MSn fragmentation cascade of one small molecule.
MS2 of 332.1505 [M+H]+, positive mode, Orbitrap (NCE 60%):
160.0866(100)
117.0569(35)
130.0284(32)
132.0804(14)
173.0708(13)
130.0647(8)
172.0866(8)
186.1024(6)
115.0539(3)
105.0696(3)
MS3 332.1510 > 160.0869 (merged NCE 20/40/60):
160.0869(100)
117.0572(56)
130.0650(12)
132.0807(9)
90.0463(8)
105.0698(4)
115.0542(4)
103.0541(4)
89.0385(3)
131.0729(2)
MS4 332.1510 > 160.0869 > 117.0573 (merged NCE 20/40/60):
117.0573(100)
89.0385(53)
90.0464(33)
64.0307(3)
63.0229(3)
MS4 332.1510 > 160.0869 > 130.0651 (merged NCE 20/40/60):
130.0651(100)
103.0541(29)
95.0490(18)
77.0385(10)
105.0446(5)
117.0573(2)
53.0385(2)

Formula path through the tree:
C19H18N5O+ -(C10H8N2O)-> C9H10N3+ -(CH3N2)-> C8H7N+
C19H18N5O+ -(C10H8N2O)-> C9H10N3+ -(H2N2)-> C9H8N+
Formula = C19H17N5O
Smiles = Cc1cc(-c2ccncc2)nn1CCNC(=O)c1cccc(C#N)c1
